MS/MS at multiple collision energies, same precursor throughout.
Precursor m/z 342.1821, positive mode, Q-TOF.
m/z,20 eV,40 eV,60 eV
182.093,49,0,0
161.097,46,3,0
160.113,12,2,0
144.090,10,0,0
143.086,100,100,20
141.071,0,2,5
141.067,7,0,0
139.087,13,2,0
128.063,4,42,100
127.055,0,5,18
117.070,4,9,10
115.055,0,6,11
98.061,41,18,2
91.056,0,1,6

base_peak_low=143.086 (C11H11+); base_peak_high=128.063 (C10H8+)
Anyone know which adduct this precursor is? [M+H]+. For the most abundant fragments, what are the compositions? 182.093 C8H12N3O2+; 161.097 C11H13O+; 160.113 C11H14N+; 143.086 C11H11+; 139.087 C7H11N2O+; 128.063 C10H8+; 127.055 C10H7+; 117.070 C9H9+. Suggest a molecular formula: C19H23N3O3. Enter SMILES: Cc1noc(C2CC2)c1NC(=O)NC1(CO)CCCc2ccccc21.
